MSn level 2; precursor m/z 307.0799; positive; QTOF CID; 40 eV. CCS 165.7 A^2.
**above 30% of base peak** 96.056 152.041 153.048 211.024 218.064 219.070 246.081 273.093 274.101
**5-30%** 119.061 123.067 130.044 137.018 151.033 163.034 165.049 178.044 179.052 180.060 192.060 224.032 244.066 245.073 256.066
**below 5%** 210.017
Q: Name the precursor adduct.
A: [M+H]+
Q: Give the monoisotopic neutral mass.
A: 306.0721
Q: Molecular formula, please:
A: C12H14N6S2
Q: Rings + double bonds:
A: 9
Q: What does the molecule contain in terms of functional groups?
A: thioether; thiophene; pyrimidine
Q: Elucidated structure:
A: Cn1ncnc1CSc1nc(N)c2c(C)c(C)sc2n1
